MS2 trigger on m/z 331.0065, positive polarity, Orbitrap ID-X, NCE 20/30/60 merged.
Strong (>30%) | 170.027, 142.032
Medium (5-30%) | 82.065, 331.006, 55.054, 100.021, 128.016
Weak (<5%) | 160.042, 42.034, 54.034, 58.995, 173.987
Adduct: [M+H]+
Neutral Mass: 329.9997
Precursor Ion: C13H13Cl2N2O2S+
Fragments: 170.027 C7H8NO2S+, 142.032 C6H8NOS+, 100.021 C4H6NS+
Formula: C13H12Cl2N2O2S
Rdbe: 8
Groups: amide, thioether, benzene ring, aryl chloride
Smiles: Cc1nc(SCC(=O)Nc2ccc(Cl)cc2Cl)oc1C
